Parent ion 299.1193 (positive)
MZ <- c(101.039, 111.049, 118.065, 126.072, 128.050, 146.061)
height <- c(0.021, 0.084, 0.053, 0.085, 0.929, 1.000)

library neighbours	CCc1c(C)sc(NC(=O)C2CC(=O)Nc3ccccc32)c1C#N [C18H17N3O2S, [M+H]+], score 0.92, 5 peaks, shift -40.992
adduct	[M+H]+
formula	C17H15FN2O2
precursor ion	C17H16FN2O2+
name	N-(2-fluorophenyl)-N-methyl-2-oxo-1,2,3,4-tetrahydroquinoline-4-carboxamide
smiles	c1cccc(N(C)C(=O)C2CC(=O)Nc3ccccc32)c1F
instrument	Bruker timsTOF Pro 2
collision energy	40 eV
ccs	163.7
